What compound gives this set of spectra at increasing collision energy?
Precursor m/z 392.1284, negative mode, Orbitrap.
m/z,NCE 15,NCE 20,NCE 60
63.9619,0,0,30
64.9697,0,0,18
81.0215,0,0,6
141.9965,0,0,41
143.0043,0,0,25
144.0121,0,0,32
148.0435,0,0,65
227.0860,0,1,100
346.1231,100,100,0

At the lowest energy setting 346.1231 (C17H20N3O3S-) is the base peak; at the highest, 227.0860 (C10H15N2O2S-) is.
ADDUCT	[M+HCOO]-
FRAGMENTS	346.1231 C17H20N3O3S-, 227.0860 C10H15N2O2S-, 148.0435 C5H10NO2S-, 144.0121 C5H6NO2S-, 143.0043 C5H5NO2S-, 141.9965 C5H4NO2S-, 64.9697 HO2S-, 63.9619 O2S-
FORMULA	C17H21N3O3S
SMILES	Cn1cc(S(=O)(=O)N2CCCCC2)cc1C(=O)Nc1ccccc1
NAME	1-METHYL-N-PHENYL-4-(PIPERIDINE-1-SULFONYL)-1H-PYRROLE-2-CARBOXAMIDE
